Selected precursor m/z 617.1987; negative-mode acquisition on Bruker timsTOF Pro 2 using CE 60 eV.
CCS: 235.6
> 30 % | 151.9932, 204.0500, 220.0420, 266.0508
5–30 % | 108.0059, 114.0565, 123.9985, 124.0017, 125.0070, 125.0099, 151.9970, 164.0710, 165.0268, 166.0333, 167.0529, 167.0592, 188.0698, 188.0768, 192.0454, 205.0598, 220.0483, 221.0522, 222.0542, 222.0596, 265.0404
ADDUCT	[2M-H]-
FORMULA	C15H19NO4S
FRAGMENTS	266.0508 C12H12NO4S-, 222.0596 C11H12NO2S-, 204.0500 C11H10NOS-, 188.0698 C11H10NO2-, 151.9932 C7H4O2S-, 125.0070 C6H5OS-, 123.9985 C6H4OS-, 114.0565 C5H8NO2-
SMILES	CC(C)S(=O)c1ccc(C(=O)N2CCCC2C(=O)O)cc1
NAME	1-[4-(propane-2-sulfinyl)benzoyl]pyrrolidine-2-carboxylic acid
